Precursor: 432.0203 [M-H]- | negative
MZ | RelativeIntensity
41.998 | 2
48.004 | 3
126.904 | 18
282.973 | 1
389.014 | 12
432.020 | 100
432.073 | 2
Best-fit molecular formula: C18H16IN3O2. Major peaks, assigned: 389.014 C17H14IN2O-, 126.904 I-. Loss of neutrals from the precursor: CHNO (isocyanic acid) to 389.014. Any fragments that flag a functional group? 126.904 = iodide. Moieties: amide, methoxy, aniline nitrogen, benzene ring, pyridine. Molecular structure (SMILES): COc1cccc(Nc2c(C(N)=O)cnc3c(C)cc(I)cc23)c1. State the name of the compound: 6-iodo-4-(3-methoxyphenylamino)-8-methylquinoline-3-carboxamide. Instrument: Orbitrap ID-X. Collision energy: NCE 20%.
